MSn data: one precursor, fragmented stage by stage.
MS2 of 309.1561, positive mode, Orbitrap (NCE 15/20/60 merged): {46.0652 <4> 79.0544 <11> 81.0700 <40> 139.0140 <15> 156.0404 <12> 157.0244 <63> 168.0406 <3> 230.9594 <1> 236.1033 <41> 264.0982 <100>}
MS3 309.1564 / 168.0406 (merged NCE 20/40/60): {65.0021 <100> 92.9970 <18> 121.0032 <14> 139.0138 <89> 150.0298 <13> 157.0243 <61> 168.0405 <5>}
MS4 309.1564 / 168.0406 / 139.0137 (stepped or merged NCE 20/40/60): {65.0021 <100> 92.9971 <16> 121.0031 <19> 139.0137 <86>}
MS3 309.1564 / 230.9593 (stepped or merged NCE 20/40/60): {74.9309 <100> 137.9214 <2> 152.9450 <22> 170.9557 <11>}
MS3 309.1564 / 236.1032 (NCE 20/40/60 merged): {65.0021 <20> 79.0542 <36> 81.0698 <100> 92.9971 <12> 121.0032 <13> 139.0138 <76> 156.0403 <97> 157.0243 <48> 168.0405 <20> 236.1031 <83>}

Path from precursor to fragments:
C14H21N4O4+, minus C8H15NO gives C6H6N3O3+, minus CH3N gives C5H3N2O3+
C14H21N4O4+, minus C3H7NO gives C11H14N3O3+
Give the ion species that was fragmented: [M+H]+
What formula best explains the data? C14H20N4O4
Give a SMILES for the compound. CN(C)C(=O)C1(CNC(=O)c2cc(C(=O)O)[nH]n2)CCCC1
